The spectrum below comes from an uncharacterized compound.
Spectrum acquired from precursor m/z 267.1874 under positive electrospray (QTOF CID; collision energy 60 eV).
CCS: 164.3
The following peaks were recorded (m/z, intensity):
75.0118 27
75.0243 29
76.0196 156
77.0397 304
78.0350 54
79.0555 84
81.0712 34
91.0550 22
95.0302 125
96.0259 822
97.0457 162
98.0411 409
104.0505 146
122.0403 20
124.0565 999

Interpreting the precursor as [M+H]+ gives M = 267.1874 - 1.0073, i.e. 266.1801 Da.
Taking C15H23FN2O from the 9 candidates at 10 ppm (+2.6 ppm error, RDBE 5).
Taking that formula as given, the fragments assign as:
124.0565 C7H7FN+, loss of C8H17NO
98.0411 C5H5FN+, loss of C10H19NO
96.0259 C5H3FN+, loss of C10H21NO
95.0302 C6H4F+, loss of C9H20N2O
81.0712 C6H9+, loss of C9H15FN2O
Rough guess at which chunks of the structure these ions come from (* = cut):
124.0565 *C(C)c1cncc(F)c1
98.0411 *c1cncc(F)c1
96.0259 *c1cncc(F)c1
In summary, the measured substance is CC(NCC1(C(O)C(C)C)CC1)c1cncc(F)c1, of composition C15H23FN2O.
